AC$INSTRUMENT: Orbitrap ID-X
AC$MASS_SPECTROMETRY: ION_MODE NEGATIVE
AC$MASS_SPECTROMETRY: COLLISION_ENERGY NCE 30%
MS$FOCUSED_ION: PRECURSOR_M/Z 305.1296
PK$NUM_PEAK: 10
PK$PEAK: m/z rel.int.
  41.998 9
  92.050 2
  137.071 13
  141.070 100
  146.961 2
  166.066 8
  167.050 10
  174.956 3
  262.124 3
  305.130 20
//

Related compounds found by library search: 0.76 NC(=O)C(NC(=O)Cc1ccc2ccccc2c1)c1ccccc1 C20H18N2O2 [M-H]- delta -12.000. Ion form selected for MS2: [M-H]-. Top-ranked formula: C19H18N2O2. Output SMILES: O=C(Cc1cccc2ccccc12)Nc1onc2c1CCCC2.
